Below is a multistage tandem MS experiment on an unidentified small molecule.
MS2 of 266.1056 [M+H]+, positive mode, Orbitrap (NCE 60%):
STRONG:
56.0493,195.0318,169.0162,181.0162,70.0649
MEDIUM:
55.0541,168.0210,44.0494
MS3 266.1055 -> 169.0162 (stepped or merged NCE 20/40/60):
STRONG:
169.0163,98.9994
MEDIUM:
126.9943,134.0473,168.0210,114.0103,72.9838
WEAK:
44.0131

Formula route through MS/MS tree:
C13H17ClN3O+ -(C6H11N)-> C7H6ClN2O+
1. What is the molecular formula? C13H16ClN3O
2. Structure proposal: CC1CCN(c2nc3cc(Cl)ccc3o2)CCN1
